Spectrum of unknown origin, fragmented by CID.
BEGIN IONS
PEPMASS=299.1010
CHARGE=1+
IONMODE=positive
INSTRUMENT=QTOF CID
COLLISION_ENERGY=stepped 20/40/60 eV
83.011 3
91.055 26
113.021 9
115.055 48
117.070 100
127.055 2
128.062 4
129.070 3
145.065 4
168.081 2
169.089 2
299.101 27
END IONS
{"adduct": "[M+H]+", "neutral_mass": "298.0929", "formula": "C14H13F3N2O2", "groups": "benzene ring; trifluoromethyl", "name": "5-(1-phenylcyclopropyl)-3-[(2,2,2-trifluoroethoxy)methyl]-1,2,4-oxadiazole", "smiles": "FC(F)(F)COCc1noc(C2(c3ccccc3)CC2)n1"}
